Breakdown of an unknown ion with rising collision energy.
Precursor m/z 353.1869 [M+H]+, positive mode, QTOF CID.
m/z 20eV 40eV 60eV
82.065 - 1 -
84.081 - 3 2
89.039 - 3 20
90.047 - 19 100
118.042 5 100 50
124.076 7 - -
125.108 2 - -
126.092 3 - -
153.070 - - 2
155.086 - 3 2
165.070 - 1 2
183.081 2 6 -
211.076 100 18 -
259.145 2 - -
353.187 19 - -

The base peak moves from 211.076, C14H11O2+, at the lowest energy to 90.047, C7H6+, at the highest.
{"fragments": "211.076 C14H11O2+, 118.042 C8H6O+, 90.047 C7H6+, 89.039 C7H5+", "formula": "C21H24N2O3", "name": "N-(1-acetylpiperidin-4-yl)-4-(phenoxymethyl)benzamide", "smiles": "CC(=O)N1CCC(NC(=O)c2ccc(COc3ccccc3)cc2)CC1"}
